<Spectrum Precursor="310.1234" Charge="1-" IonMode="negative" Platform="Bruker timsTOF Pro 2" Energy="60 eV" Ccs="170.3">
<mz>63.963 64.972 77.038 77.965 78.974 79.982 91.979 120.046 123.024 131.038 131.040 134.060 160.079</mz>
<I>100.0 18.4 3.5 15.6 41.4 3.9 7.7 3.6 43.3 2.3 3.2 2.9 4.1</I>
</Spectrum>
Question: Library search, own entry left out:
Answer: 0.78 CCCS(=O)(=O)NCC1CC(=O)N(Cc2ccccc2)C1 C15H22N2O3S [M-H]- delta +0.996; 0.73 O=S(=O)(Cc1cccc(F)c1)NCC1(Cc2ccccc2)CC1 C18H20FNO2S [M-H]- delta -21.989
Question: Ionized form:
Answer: [M-H]-
Question: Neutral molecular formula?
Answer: C14H21N3O3S
Question: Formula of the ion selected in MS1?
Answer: C14H20N3O3S-
Question: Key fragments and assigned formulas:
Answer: 123.024 C2H7N2O2S-; 78.974 HNO2S-; 63.963 O2S-
Question: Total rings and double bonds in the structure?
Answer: 6
Question: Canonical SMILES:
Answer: CN(C)S(=O)(=O)NC1CCCN(C(=O)c2ccccc2)C1
